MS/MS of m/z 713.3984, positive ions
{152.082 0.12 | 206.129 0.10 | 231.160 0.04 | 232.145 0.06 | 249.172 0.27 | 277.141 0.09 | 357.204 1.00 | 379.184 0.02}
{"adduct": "[2M+H]+", "formula": "C18H24N6O2", "fragments": "357.204 C18H25N6O2+; 277.141 C12H17N6O2+; 249.172 C13H21N4O+; 232.145 C13H18N3O+; 231.160 C13H19N4+; 206.129 C11H16N3O+; 152.082 C7H10N3O+", "groups": "amide, piperazine, pyrazole", "smiles": "Cc1cn[nH]c1C(=O)N1CCN(C(=O)c2[nH]ncc2C)C2CCCCC21", "name": "(4aR,8aR)-1,4-bis(4-methyl-1H-pyrazole-3-carbonyl)-decahydroquinoxaline", "instrument": "Bruker timsTOF Pro 2", "collision_energy": "40 eV", "ccs": "255.2"}
